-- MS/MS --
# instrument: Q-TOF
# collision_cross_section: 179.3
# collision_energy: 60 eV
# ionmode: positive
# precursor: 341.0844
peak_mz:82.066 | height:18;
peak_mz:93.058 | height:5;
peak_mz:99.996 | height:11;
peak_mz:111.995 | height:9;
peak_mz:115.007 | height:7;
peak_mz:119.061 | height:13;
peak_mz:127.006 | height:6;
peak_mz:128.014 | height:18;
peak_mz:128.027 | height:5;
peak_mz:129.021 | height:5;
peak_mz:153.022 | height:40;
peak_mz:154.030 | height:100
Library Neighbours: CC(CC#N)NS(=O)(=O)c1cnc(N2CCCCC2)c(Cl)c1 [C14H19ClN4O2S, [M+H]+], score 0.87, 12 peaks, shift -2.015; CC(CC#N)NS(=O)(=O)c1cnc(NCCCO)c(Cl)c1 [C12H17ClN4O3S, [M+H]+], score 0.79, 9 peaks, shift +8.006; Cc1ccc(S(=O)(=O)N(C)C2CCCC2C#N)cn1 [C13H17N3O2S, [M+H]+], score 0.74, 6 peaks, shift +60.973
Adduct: [M+H]+
Candidate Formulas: C14H19F3O2S2 (-2.2 ppm), C14H17ClN4O2S (+3.1 ppm), C12H13FN6O3S (+5.1 ppm); 103 CHNOPSFCl formulas within 10 ppm
Formula: C14H17ClN4O2S
Precursor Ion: C14H18ClN4O2S+
Smiles: CC(CC#N)NS(=O)(=O)c1cnc(N2CC=CCC2)c(Cl)c1
